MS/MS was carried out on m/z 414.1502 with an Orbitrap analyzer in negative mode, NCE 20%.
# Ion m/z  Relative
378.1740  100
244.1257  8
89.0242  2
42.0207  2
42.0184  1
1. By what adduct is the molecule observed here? [M+Cl]-
2. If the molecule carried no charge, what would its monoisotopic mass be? 379.1808
3. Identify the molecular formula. C21H22FN5O
4. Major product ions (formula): 378.1740 C21H21FN5O-; 244.1257 C14H15FN3-
5. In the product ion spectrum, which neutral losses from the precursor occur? ClH (hydrogen chloride) to 378.1740
6. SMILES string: O=C(CCc1cncnc1)N1CCCCC1c1ncc(-c2cccc(F)c2)[nH]1
